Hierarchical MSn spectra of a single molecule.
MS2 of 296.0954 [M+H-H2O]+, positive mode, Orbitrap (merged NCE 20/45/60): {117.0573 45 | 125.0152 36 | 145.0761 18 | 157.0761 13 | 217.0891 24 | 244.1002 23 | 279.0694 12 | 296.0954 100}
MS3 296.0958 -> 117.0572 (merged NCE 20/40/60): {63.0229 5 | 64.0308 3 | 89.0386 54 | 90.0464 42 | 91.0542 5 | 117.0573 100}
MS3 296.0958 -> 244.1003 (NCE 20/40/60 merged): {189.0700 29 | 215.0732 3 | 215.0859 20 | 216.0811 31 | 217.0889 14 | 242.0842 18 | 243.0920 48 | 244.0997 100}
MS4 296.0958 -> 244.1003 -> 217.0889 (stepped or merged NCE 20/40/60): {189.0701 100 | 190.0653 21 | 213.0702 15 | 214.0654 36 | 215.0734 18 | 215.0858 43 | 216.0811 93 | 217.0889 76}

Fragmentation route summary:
C17H15ClN3+ -(C9H8ClN2)-> C8H7N+
C17H15ClN3+ -(ClH3N)-> C17H12N2+ -(CHN)-> C16H11N+
1. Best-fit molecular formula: C17H16ClN3O
2. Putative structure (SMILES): c1cc(C(O)(CN)c2ccc(-c3cn[nH]c3)cc2)ccc1Cl
